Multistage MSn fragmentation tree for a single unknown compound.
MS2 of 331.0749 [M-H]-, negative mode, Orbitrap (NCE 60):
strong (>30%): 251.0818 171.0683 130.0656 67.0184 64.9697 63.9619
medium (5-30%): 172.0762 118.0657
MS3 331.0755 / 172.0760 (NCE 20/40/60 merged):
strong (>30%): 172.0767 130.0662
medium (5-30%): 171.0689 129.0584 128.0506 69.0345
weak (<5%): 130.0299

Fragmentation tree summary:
C16H15N2O4S-, minus C5H5NO3S gives C11H10NO-
1. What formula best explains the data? C16H16N2O4S
2. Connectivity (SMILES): c1(C)onc(C)c1-c1ccc(S(=O)(=O)NCc2ccco2)cc1
3. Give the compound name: 4-(3,5-DIMETHYL-1,2-OXAZOL-4-YL)-N-[(FURAN-2-YL)METHYL]BENZENE-1-SULFONAMIDE
